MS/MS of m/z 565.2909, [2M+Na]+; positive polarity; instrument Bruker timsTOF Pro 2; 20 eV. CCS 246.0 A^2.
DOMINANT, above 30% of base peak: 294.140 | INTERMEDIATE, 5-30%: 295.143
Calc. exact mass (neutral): 271.1496. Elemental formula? C13H19F2N3O.
